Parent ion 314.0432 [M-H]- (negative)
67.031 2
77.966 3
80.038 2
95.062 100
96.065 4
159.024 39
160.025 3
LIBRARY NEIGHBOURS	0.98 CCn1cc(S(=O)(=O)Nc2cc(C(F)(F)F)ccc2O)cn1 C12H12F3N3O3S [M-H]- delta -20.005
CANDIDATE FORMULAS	C15H5N7O2 (0.0 ppm), C9H12F3N3O4S (+1.3 ppm), C13H4F3N7 (+7.8 ppm); 72 CHNOPSFCl formulas within 10 ppm
FORMULA	C9H12F3N3O4S
SMILES	n1cc(S(=O)(=O)NC(CC(F)(F)F)C(=O)O)cn1CC
INSTRUMENT	Bruker timsTOF Pro 2
COLLISION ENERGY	40 eV
CCS	157.4
